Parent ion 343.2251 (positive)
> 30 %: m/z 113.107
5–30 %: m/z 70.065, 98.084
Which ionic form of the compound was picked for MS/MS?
[M+H]+
Candidate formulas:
C18H26N6O (+3.0 ppm), C12H28F2N6O3 (-3.7 ppm), C17H30N2O5 (+6.9 ppm), C17H33F3OS (-7.6 ppm); 25 CHNOPSFCl formulas within 10 ppm
Elemental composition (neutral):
C18H26N6O
Write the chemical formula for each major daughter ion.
113.107 C6H13N2+; 98.084 C5H10N2+; 70.065 C4H8N+
What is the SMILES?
CN1CCN(CC(=O)N2CCN(c3cccc4[nH]ncc34)CC2)CC1
Instrument:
Bruker timsTOF Pro 2
CE:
40 eV
CCS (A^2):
191.2
